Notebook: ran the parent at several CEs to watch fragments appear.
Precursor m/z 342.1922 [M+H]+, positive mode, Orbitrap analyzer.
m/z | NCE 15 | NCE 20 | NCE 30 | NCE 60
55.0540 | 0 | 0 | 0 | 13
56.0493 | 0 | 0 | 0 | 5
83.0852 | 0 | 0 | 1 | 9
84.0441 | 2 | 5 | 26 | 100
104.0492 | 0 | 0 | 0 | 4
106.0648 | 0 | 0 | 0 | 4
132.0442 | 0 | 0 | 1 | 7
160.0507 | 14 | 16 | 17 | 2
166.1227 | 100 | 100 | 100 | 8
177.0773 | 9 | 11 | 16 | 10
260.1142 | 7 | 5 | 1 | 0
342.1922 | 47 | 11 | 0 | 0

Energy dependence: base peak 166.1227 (C10H16NO+) at low CE -> 84.0441 (C4H6NO+) at high CE.
Fragments: 177.0773 C8H9N4O+; 166.1227 C10H16NO+; 160.0507 C8H6N3O+; 84.0441 C4H6NO+; 55.0540 C4H7+
Formula: C18H23N5O2
Smiles: Cn1nnc2cc(C(=O)NC3CC(=O)N(C4CCCCC4)C3)ccc21
